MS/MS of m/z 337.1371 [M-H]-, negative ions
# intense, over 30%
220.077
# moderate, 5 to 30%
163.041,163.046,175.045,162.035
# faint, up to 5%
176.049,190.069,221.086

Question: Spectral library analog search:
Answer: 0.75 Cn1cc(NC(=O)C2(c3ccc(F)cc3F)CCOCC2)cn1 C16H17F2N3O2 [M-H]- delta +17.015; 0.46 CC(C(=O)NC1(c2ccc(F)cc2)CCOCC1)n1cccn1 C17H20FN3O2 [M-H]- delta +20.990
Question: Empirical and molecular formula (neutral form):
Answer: C17H20F2N2O3
Question: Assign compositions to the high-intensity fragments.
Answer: 221.086 C12H12FNO2-
Question: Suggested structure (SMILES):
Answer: CC(=O)N1CC(NC(=O)C2(c3ccc(F)cc3F)CCOCC2)C1
Question: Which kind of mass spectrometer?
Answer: Bruker timsTOF Pro 2
Question: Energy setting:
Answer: 20/40/60 eV combined
Question: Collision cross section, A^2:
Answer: 176.7
